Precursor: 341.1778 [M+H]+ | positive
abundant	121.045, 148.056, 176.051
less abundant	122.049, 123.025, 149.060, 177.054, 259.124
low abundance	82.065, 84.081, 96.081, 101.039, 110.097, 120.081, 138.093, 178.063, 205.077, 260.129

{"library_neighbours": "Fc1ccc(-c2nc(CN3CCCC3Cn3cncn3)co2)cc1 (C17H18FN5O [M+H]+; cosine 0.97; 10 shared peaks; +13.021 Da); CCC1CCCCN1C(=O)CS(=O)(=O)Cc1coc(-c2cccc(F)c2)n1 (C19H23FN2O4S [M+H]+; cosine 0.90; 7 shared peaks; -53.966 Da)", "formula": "C19H21FN4O", "fragments": "259.124 C15H16FN2O+; 176.051 C10H7FNO+; 148.056 C9H7FN+", "smiles": "c1(-c2nc(CN3CCCC3Cn3cc(C)cn3)co2)cccc(F)c1", "instrument": "Bruker timsTOF Pro 2", "collision_energy": "40 eV", "ccs": "182.1"}
